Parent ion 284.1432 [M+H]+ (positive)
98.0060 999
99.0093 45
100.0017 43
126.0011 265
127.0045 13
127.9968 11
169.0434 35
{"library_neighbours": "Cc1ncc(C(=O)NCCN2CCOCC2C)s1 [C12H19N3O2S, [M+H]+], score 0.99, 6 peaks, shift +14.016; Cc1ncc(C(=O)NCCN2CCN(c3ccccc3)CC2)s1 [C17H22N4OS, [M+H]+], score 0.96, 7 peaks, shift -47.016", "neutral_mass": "283.1354", "candidate_formulas": "C13H21N3O2S (+1.7 ppm), C11H26NO3PS (-4.2 ppm), C15H22ClNO2 (+7.1 ppm), C15H19F2NO2 (-8.7 ppm); 19 CHNOPSFCl formulas within 10 ppm", "formula": "C13H21N3O2S", "rdbe": "5", "groups": "amide; tertiary amine; morpholine; thiazole", "smiles": "Cc1ncc(C(=O)NCCN2CC(C)OC(C)C2)s1", "instrument": "Bruker timsTOF Pro 2", "collision_energy": "60 eV", "ccs": "168.1"}
